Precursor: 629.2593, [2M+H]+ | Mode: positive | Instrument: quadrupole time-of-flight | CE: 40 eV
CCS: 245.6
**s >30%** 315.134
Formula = C17H18N2O4
Fragments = 315.134 C17H19N2O4+
